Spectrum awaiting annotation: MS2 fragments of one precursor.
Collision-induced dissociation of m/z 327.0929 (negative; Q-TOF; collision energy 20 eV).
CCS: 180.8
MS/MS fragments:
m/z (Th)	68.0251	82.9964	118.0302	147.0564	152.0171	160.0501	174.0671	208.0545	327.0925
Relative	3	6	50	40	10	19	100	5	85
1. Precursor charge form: [M-H]-
2. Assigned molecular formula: C16H16N4O2S
3. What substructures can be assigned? amide, benzene ring, thiophene
4. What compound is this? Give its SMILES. CC(NC(=O)COc1ccccc1-c1nnc[nH]1)c1cccs1
